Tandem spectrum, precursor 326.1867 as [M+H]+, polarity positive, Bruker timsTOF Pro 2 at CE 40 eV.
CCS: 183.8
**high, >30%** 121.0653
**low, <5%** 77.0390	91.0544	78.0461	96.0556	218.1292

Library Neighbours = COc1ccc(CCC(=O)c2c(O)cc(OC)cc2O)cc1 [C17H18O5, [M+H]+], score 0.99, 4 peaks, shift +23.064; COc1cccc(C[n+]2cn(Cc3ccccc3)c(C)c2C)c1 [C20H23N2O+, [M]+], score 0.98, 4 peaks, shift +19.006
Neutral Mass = 325.1790
Formula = C19H23N3O2
Fragments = 121.0653 C8H9O+, 77.0390 C6H5+
Diagnostic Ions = 121.0653 = methoxybenzyl; 91.0544 = benzyl/tropylium; 77.0390 = phenyl
Groups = amide, methoxy, benzene ring, pyrazole
Smiles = COc1ccc(Cn2nccc2NC(=O)C2CC3CCC2C3)cc1
